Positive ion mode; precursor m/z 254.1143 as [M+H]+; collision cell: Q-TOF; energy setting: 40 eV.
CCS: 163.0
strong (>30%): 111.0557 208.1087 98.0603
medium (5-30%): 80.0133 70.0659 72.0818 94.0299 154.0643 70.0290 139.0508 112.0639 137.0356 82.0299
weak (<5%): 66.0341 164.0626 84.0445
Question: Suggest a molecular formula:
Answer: C11H15N3O4
Question: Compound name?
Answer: (2R)-3-methyl-2-[(1-methyl-6-oxo-1,6-dihydropyridazin-3-yl)formamido]butanoic acid
Question: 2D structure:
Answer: CC(C)C(NC(=O)c1ccc(=O)n(C)n1)C(=O)O
